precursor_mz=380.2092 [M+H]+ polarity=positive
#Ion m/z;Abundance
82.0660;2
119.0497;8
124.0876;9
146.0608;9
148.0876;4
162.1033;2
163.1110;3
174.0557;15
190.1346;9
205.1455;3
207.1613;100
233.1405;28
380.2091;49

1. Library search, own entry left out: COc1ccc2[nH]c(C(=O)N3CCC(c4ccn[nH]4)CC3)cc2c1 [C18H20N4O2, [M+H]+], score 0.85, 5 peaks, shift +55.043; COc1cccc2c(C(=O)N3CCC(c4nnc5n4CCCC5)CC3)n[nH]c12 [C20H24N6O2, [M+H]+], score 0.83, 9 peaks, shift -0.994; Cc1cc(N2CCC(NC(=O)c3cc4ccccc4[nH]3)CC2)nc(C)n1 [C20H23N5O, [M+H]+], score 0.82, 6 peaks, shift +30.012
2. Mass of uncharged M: 379.2008
3. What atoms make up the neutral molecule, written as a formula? C21H25N5O2
4. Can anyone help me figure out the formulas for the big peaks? 233.1405 C12H17N4O+, 207.1613 C11H19N4+, 205.1455 C11H17N4+, 190.1346 C11H16N3+, 174.0557 C10H8NO2+, 148.0876 C8H10N3+, 146.0608 C9H8NO+, 124.0876 C6H10N3+
5. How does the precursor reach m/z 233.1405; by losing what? C9H9NO
6. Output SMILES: COc1ccc2[nH]c(C(=O)N3CCC(c4nnc5n4CCCC5)CC3)cc2c1
7. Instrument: Bruker timsTOF Pro 2
8. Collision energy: 20/40/60 eV combined
9. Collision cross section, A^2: 196.5
